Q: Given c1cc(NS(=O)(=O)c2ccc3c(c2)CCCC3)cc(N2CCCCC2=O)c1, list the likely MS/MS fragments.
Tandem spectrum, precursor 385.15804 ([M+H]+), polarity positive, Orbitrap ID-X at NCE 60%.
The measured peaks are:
55.05419 = 6 <C4H7+> | 70.06508 = 4 <C4H8N+> | 82.06500 = 17 <C5H8N+> | 91.05415 = 5 <C7H7+> | 119.07285 = 15 <C8H9N+> | 121.07596 = 26 <C7H9N2+> | 133.07596 = 27 <C8H9N2+> | 134.08380 = 100 <C8H10N2+> | 145.07603 = 6 <C9H9N2+> | 147.09161 = 18 <C9H11N2+> | 161.10726 = 37 <C10H13N2+> | 162.11508 = 36 <C10H14N2+> | 189.10224 = 38 <C11H13N2O+> | 190.11008 = 30 <C11H14N2O+> | 319.18033 = 7 | 350.14395 = 4
